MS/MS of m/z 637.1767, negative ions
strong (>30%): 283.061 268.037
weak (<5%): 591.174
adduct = [M+HCOO]-
formula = C28H32O14
rdbe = 13
np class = Shikimates and Phenylpropanoids > Flavonoids > Flavones
smiles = COc1ccc(-c2cc(=O)c3c(O)cc(OC4OC(COC5OC(C)C(O)C(O)C5O)C(O)C(O)C4O)cc3o2)cc1
name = Linarin
reported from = Buddleja officinalis, Cirsium japonicum, Chrysanthemum x morifolium, Buddleja globosa and others
instrument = Orbitrap ID-X
collision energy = merged NCE 15/20/60
